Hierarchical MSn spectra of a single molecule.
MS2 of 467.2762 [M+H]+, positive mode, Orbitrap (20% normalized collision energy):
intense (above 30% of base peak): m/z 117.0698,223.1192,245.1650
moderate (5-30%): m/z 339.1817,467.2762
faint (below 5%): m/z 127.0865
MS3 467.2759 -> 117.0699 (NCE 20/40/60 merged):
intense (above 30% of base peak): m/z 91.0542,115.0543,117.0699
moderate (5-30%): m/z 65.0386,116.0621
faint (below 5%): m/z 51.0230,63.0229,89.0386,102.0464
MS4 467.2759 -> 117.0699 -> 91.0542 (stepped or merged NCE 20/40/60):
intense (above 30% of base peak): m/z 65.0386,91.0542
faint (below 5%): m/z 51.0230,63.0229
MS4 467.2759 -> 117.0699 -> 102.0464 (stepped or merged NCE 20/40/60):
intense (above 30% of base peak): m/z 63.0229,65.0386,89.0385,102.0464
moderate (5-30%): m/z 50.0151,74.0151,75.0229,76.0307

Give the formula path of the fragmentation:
C25H35N6O3+ -(C16H26N6O3)-> C9H9+ -(C2H2)-> C7H7+
C25H35N6O3+ -(C16H26N6O3)-> C9H9+ -(CH3)-> C8H6+
formula: C25H34N6O3
smiles: CC(=O)N1CCN(Cc2ccc(C(C)Nc3nccc(N4C(=O)OCC4C(C)C)n3)cc2)CC1
name: Mutant IDH1 inhibitor
